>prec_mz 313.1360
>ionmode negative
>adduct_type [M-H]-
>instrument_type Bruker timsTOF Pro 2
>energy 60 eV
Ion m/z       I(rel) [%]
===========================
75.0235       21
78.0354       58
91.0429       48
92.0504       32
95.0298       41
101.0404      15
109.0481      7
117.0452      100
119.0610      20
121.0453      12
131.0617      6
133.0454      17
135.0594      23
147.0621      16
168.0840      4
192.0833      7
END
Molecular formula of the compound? C18H19FN2O2
Groups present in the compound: carboxylic acid; tertiary amine; benzene ring; pyridine; piperidine; aryl fluoride
Please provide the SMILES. O=C(O)c1cncc(CN2CCC(c3cccc(F)c3)CC2)c1
